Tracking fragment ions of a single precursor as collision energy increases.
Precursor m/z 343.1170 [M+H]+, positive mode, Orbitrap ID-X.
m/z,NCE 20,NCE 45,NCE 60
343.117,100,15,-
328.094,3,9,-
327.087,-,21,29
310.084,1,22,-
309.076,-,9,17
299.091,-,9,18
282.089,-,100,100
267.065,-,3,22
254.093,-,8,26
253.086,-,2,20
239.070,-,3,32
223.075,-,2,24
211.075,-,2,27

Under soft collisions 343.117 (C19H19O6+) leads; under hard collisions 282.089 (C17H14O4+) leads.
Fragments: 327.087 C18H15O6+, 310.084 C18H14O5+, 309.076 C18H13O5+, 299.091 C17H15O5+, 282.089 C17H14O4+, 267.065 C16H11O4+, 254.093 C16H14O3+, 253.086 C16H13O3+
Formula: C19H18O6
Class: Phenylpropanoids and polyketides > Flavonoids
Smiles: O(C)c1cc(OC)cc2oc(-c3ccc(OC)cc3)c(OC)c(=O)c12
Name: Tetramethylkaempferol
Reported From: Kaempferia parviflora
